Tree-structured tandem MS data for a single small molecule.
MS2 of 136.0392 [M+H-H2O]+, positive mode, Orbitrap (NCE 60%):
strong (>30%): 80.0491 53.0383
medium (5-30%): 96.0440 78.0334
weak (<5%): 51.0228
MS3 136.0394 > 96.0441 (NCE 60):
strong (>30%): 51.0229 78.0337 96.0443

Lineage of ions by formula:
C7H6NO2+ -(C2O)-> C5H6NO+
FORMULA: C7H7NO3
SMILES: O=C(O)Cn1ccccc1=O
